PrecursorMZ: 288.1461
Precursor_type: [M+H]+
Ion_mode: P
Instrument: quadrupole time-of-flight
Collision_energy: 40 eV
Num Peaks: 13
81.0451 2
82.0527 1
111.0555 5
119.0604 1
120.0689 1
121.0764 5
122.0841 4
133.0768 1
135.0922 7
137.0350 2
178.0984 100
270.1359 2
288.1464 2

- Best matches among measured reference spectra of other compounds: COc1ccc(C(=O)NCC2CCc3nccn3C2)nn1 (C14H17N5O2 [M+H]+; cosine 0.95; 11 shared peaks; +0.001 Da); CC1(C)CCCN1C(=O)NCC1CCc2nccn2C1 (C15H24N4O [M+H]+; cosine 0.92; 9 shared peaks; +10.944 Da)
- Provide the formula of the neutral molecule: C14H17N5O2
- Give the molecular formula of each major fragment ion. 178.0984 C9H12N3O+, 135.0922 C8H11N2+, 122.0841 C7H10N2+, 121.0764 C7H9N2+, 111.0555 C5H7N2O+
- Functional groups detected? amide; methoxy; imidazole
- Predicted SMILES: COc1ccc(C(=O)NCC2CCn3ccnc3C2)nn1
